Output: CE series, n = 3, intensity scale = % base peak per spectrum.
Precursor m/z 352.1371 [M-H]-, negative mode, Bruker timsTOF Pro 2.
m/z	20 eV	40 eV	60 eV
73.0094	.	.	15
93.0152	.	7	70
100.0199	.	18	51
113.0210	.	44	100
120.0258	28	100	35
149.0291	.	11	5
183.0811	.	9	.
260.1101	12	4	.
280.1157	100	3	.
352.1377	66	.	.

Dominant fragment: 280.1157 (C15H16F2NO2-) at low energy, 113.0210 (C6H3F2-) at high energy.
1. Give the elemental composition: C18H21F2NO4
2. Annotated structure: O=C(O)CCN(Cc1cccc(F)c1F)C(=O)C1CC12CCOCC2
